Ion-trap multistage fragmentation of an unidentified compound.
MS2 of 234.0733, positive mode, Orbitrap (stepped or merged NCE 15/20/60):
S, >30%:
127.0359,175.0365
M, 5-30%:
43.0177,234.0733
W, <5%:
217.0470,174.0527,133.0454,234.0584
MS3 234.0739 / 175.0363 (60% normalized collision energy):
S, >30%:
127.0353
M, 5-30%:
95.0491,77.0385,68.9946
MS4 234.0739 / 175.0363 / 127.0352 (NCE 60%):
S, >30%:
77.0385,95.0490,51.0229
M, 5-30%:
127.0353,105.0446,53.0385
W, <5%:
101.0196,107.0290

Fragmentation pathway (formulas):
C10H11F3NO2+, minus C2H5NO gives C8H6F3O+, minus CHFO gives C7H5F2+
- So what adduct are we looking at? [M+H]+
- Molecular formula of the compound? C10H10F3NO2
- 2D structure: NC(CC(=O)O)c1ccc(C(F)(F)F)cc1
